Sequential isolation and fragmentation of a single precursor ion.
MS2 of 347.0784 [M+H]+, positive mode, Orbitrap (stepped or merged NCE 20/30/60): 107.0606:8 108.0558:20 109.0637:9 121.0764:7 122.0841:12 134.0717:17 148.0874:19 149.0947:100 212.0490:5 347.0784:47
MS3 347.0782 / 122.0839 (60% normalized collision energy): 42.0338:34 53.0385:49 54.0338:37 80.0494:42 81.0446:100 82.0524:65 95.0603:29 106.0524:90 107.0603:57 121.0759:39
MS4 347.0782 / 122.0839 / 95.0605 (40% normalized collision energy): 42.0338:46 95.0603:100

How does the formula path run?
C13H14F3N4O2S+, minus C6H4F3N2O2S gives C7H10N2+, minus C2H3 gives C5H7N2+
Q: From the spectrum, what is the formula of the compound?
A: C13H13F3N4O2S
Q: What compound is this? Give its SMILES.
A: FC(F)(F)c1cc(S(=O)(=O)Nc2cnc(CC3CC3)nc2)c[nH]1
